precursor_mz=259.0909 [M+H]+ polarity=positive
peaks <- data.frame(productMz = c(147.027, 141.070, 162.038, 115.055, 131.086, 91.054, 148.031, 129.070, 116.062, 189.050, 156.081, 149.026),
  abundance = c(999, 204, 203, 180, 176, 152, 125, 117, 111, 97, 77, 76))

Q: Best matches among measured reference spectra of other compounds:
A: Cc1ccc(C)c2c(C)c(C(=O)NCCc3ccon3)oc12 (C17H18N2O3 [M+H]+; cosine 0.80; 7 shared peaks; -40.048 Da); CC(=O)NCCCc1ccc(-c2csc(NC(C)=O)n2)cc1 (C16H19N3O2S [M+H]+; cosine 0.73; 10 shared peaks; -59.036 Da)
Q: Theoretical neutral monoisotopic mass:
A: 258.0827
Q: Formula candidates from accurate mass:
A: C11H12F6 (-2.7 ppm), C14H14N2OS (+3.6 ppm), C6H10F4N6O (-6.2 ppm); 27 CHNOPSFCl formulas within 10 ppm
Q: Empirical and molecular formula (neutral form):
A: C14H14N2OS
Q: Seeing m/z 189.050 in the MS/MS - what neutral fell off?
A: C4H6O
Q: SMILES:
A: CC(=O)Nc1nc(-c2ccc3c(c2)CCC3)cs1
Q: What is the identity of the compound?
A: N-[4-(2,3-dihydro-1H-inden-5-yl)-1,3-thiazol-2-yl]acetamide
Q: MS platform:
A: Bruker timsTOF Pro 2
Q: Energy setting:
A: 60 eV
Q: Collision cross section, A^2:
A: 160.2
